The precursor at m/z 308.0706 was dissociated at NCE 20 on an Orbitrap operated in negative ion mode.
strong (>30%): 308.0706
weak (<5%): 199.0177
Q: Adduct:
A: [M-H]-
Q: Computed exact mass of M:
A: 309.0783
Q: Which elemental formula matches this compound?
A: C13H15N3O4S
Q: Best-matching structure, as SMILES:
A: CC1=NS(=O)(=O)NC(C)=C1CC(=O)Nc1cccc(O)c1
